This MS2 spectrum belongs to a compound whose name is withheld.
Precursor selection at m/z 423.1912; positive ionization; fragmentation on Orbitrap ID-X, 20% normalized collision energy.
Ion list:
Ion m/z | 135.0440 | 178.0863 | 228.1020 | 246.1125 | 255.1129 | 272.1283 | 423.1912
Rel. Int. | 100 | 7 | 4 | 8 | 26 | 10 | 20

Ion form [M+H]+; neutral M computed as 423.1912 - 1.0073 = 422.1839.
Candidates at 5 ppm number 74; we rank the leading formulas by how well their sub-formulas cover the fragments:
C24H26N2O5 -0.6 ppm, 100%
C19H27ClN6O3 +1.4 ppm, 100%
C18H27N6O4P +1.9 ppm, 100%
C17H26N8O3S -2.2 ppm, 100%
Rather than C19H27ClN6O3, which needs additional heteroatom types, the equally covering C24H26N2O5 is selected (-0.6 ppm, RDBE 13).
Interpretation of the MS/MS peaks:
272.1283 C16H18NO3+, loss of C8H9NO2
255.1129 C15H15N2O2+, loss of C9H12O3
246.1125 C14H16NO3+, loss of C10H11NO2
228.1020 C14H14NO2+, loss of C10H13NO3
178.0863 C10H12NO2+, loss of C14H15NO3
135.0440 C8H7O2+, loss of C16H20N2O3; methylenedioxybenzyl or methoxybenzoyl
Pieces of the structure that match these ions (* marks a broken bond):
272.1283 *CCn1cccc1C(*)c1cc(OC)c(OC)c(OC)c1
255.1129 *C1c2cccn2CCN1C(=O)c1ccc(OC)cc1
246.1125 *C(c1cc(OC)c(OC)c(OC)c1)c1cccn1*
178.0863 *CCN(*)C(=O)c1ccc(OC)cc1
Note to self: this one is COc1ccc(C(=O)N2CCn3cccc3C2c2cc(OC)c(OC)c(OC)c2)cc1, C24H26N2O5.
